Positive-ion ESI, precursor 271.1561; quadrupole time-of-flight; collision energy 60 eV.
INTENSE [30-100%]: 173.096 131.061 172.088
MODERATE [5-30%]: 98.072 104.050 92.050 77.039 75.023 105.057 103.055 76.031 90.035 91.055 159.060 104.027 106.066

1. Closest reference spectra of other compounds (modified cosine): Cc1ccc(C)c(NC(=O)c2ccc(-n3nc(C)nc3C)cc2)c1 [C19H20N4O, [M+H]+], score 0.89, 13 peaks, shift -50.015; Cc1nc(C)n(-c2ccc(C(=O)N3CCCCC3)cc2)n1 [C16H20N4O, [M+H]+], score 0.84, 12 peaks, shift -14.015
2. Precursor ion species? [M+H]+
3. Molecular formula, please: C15H18N4O
4. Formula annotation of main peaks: 172.088 C10H10N3+, 104.050 C7H6N+, 98.072 C4H8N3+, 92.050 C6H6N+, 77.039 C6H5+
5. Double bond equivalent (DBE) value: 9
6. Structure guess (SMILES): c1(-n2nc(C)nc2C)ccc(C(=O)N2CCCC2)cc1
